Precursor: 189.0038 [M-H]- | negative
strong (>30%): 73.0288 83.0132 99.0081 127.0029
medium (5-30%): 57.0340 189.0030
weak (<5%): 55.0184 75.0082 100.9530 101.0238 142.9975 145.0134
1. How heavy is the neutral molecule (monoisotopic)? 190.0114
2. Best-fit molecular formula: C6H6O7
3. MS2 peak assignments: 127.0029 C5H3O4-, 99.0081 C4H3O3-, 83.0132 C4H3O2-, 73.0288 C3H5O2-, 57.0340 C3H5O-
4. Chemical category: Organic acids and derivatives / Carboxylic acids and derivatives
5. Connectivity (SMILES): O=C1CC(O)(C(=O)O)C(C(=O)O)O1
6. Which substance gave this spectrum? Garcinia lactone
7. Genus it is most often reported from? Garcinia
8. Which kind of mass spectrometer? Orbitrap ID-X
9. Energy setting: 30% (normalized)
